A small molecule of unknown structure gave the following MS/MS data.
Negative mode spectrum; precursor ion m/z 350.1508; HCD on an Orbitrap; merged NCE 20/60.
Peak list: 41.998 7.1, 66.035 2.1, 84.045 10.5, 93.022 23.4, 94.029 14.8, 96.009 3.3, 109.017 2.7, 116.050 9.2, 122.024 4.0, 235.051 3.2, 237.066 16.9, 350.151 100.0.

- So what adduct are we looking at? [M-H]-
- Based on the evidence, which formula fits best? C20H21N3O3
- Annotated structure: N1(C(=O)c2cc[nH]c(=O)c2)CC(CCN2CCCC2=O)c2ccccc21
